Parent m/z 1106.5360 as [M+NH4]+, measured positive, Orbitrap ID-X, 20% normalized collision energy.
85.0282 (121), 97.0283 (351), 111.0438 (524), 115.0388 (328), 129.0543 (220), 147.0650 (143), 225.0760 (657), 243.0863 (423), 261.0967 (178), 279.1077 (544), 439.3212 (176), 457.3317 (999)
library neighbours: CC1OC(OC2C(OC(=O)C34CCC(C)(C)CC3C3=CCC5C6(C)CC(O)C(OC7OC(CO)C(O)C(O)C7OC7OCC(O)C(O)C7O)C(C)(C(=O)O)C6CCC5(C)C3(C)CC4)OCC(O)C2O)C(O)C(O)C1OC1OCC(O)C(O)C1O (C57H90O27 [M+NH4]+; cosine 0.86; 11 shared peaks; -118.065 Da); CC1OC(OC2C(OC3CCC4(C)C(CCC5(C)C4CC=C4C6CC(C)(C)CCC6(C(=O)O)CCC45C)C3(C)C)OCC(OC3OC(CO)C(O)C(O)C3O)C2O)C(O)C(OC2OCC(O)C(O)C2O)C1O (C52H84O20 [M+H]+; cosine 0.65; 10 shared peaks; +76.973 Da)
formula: C52H80O24
fragments: 279.1077 C11H19O8+, 261.0967 C11H17O7+, 243.0863 C11H15O6+, 147.0650 C6H11O4+, 129.0543 C6H9O3+, 115.0388 C5H7O3+, 97.0283 C5H5O2+, 85.0282 C4H5O2+
np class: Terpenoids; Triterpenoids
smiles: CC1OC(OC2C(OC(=O)C34CCC(C)(C)CC3C3=CCC5C6(C)CC(O)C(OC7OC(C(=O)O)C(O)C(O)C7O)C(C)(C(=O)O)C6CCC5(C)C3(C)CC4)OCC(O)C2O)C(O)C(O)C1OC1OCC(O)C(O)C1O
name: 3-GluA-28-Xyl(1-4)Rha(1-2)Ara Medicagenic acid (NMR)
reported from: Medicago truncatula, Medicago sativa, Medicago citrina
